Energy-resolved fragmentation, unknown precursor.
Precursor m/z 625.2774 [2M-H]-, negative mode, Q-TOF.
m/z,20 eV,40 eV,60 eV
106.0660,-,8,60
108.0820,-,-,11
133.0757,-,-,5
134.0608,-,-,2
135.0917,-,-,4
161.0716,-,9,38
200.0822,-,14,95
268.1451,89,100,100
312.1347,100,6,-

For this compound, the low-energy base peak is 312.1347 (C17H18N3O3-) and the high-energy base peak is 268.1451 (C16H18N3O-).
Molecular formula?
C17H19N3O3
Top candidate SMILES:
c1cc(CC(=O)O)cc(NC(=O)c2ccn(C3CCCC3)n2)c1
